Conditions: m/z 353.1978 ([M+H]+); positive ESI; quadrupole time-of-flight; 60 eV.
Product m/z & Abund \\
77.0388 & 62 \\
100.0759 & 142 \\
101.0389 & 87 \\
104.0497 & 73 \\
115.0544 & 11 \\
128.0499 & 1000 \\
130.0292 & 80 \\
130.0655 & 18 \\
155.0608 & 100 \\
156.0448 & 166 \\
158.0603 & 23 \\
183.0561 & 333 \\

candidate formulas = C20H24N4O2 (+1.7 ppm), C12H28N6O4S (+3.5 ppm), C19H28O6 (+5.5 ppm), C18H23F3N4 (+8.6 ppm); 42 CHNOPSFCl formulas within 10 ppm
formula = C20H24N4O2
fragments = 183.0561 C11H7N2O+; 155.0608 C10H7N2+; 100.0759 C5H10NO+; 77.0388 C6H5+
groups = amide, tertiary amine, benzene ring, morpholine, pyrrolidine, pyrimidine
smiles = O=C(c1cncnc1-c1ccccc1)N1CCC(CN2CCOCC2)C1
